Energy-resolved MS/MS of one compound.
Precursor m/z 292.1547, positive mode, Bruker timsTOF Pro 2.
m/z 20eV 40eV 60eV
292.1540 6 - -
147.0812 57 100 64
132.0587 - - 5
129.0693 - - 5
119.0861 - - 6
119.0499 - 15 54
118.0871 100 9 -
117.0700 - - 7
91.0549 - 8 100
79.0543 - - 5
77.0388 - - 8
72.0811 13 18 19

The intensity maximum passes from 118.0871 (C5H12NO2+) at low energy to 91.0549 (C7H7+) at high energy.
adduct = [M+H]+
fragments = 147.0812 C10H11O+; 119.0499 C8H7O+; 118.0871 C5H12NO2+; 91.0549 C7H7+; 72.0811 C4H10N+
formula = C16H21NO4
smiles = CCN(C(=O)Cc1ccc2c(c1)CCCO2)C(C)C(=O)O
